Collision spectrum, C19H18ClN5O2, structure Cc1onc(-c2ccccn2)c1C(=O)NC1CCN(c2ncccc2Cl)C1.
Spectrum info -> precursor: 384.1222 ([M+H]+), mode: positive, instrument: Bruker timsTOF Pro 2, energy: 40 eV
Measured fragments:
78.034	6
117.045	9
141.022	33
145.040	55
181.054	41
186.067	6
187.051	100
199.064	6
CCS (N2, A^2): 186.0
